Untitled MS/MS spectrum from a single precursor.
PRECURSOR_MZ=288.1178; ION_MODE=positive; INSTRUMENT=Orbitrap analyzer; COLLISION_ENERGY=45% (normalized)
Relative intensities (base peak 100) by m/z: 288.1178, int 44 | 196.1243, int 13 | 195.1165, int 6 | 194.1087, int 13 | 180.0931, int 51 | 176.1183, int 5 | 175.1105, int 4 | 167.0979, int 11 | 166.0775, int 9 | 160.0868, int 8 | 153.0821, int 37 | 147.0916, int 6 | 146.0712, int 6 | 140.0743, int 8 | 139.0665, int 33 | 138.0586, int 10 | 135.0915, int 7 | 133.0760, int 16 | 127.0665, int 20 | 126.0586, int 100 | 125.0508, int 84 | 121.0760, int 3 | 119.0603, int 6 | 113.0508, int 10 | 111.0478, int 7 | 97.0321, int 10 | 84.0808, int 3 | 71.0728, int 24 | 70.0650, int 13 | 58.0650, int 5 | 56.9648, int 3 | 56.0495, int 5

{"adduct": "[M+H]+", "formula": "C12H18FN3O2S", "smiles": "CCS(=O)(=O)N1CCN(c2ccncc2F)C(C)C1"}
